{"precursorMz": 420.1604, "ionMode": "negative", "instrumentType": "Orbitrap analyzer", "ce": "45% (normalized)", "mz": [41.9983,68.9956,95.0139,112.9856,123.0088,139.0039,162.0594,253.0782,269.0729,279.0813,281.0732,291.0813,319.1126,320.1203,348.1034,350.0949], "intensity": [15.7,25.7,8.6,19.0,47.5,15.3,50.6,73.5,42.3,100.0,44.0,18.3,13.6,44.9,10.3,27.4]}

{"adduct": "[M-H]-", "formula": "C20H27N3O5S", "fragments": "320.1203 C16H20N2O3S-, 291.0813 C14H15N2O3S-, 279.0813 C13H15N2O3S-, 162.0594 C6H12NO2S-, 41.9983 CNO-", "diagnostic_ions": "41.9983 = cyanate", "name": "N-(3-ETHYL-4-{4-METHOXY-3-[(4-METHYLPIPERIDIN-1-YL)SULFONYL]PHENYL}-1,2-OXAZOL-5-YL)ACETAMIDE", "smiles": "CCc1noc(NC(C)=O)c1-c1ccc(OC)c(S(=O)(=O)N2CCC(C)CC2)c1"}
